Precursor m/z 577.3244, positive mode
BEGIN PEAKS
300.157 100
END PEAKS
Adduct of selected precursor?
[2M+Na]+
exact_mass_neutral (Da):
277.1678
MolecularFormula:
C16H23NO3
What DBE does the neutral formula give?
6
MS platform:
Bruker timsTOF Pro 2
Which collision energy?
40 eV
Collision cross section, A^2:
251.5
